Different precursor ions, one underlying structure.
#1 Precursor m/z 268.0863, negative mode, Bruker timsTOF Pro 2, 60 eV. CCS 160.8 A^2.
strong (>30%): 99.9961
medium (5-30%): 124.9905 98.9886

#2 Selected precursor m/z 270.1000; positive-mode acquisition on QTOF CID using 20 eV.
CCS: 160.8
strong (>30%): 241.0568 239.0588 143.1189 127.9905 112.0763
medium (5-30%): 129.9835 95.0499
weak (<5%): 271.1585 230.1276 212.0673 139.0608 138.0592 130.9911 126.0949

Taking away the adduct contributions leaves 269.0936 from 268.0863 as [M-H]-, 269.0927 from 270.1000 as [M+H]+.
{"formula": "C12H16ClN3O2", "fragments": "from the [M+H]+ precursor, 239.0588 C11H12ClN2O2+, 143.1189 C7H15N2O+, 127.9905 C5H3ClNO+, 112.0763 C6H10NO+, 95.0499 C6H7O+", "smiles": "CNC(=O)C1CCCC1NC(=O)c1cc(Cl)c[nH]1", "name": "4-chloro-N-[2-(methylcarbamoyl)cyclopentyl]-1H-pyrrole-2-carboxamide"}
